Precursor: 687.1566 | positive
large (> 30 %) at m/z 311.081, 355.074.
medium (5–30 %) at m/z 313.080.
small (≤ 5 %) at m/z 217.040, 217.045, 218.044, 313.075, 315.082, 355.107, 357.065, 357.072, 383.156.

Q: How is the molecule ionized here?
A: [2M+Na]+
Q: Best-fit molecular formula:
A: C16H16N2O4S
Q: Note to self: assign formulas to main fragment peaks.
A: 217.040 C9H10N2NaOS+
Q: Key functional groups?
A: carboxylic acid; amide; benzene ring; thiazole
Q: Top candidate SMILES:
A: CCOc1ccc2nc(NC(=O)C3(C(=O)O)CC=CC3)sc2c1
Q: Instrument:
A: Bruker timsTOF Pro 2
Q: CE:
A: 20/40/60 eV combined
Q: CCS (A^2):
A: 263.6
